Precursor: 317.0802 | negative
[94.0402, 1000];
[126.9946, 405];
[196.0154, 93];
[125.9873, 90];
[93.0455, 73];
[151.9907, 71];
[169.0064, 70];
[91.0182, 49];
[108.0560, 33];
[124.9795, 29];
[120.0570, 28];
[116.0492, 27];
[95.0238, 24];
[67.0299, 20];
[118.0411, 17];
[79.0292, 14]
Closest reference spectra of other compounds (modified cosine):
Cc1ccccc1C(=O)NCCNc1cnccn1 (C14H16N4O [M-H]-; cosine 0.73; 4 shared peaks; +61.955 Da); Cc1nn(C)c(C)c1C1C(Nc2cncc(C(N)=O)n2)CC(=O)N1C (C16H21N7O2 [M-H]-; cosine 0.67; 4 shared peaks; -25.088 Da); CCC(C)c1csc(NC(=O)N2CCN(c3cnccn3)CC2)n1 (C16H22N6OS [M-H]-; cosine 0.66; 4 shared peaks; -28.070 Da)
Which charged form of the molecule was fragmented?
[M-H]-
neutral_monoisotopic_mass:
318.0884
Which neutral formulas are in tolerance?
C13H19O7P (+2.0 ppm), C18H13F3O2 (+2.2 ppm), C15H15ClN4O2 (-2.8 ppm), C17H15FO5 (-9.0 ppm); 76 CHNOPSFCl formulas within 10 ppm
What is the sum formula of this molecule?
C15H15ClN4O2
Precursor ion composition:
C15H14ClN4O2-
Exercise: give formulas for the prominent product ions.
169.0064 C8H6ClO2-; 151.9907 C7H3ClNO-; 126.9946 C6H4ClO-; 94.0402 C4H4N3-; 93.0455 C5H5N2-
Structural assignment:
O=C(c1ccc(Cl)cc1O)N1CCN(c2cnccn2)CC1
What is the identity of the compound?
5-chloro-2-[4-(pyrazin-2-yl)piperazine-1-carbonyl]phenol
Instrument:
Bruker timsTOF Pro 2
Collision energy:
60 eV
CCS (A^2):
185.1
